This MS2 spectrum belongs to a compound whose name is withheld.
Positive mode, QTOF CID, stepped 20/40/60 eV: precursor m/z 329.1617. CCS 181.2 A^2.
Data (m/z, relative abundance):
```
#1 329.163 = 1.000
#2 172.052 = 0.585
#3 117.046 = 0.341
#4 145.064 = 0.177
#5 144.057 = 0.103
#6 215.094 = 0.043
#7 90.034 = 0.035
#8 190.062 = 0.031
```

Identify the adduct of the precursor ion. [M+H]+
Empirical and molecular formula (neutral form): C17H20N4O3
Report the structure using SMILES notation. Nc1ncnc2cc(C(=O)N3CCOCC3C3CCCO3)ccc12
